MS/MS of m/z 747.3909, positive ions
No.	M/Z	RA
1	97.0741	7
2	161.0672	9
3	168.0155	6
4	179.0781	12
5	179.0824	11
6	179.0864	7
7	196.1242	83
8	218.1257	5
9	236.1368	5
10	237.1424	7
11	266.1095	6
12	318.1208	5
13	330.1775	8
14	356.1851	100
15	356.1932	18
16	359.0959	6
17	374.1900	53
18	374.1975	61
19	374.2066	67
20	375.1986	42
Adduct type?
[2M+H]+
Which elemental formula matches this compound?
C19H24FN5O2
Formula, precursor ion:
C38H49F2N10O4+
Peak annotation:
196.1242 C10H15FN3+, 97.0741 C5H9N2+
Write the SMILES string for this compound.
CC1Cc2c(C(=O)N3CCCN(c4cncc(F)c4)CC3)n[nH]c2C(C)O1
Instrument:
Bruker timsTOF Pro 2
Energy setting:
60 eV
CCS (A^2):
261.2
